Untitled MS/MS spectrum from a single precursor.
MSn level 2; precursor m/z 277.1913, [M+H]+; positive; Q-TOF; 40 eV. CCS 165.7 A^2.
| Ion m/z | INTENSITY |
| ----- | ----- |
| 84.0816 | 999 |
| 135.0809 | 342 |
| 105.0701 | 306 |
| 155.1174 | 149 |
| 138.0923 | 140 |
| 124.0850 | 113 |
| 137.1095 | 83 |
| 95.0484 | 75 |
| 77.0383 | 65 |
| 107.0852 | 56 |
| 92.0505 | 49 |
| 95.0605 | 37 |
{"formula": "C16H24N2O2", "smiles": "O=C(CCOc1ccc(C)c(C)c1)N1CCCC(N)C1"}
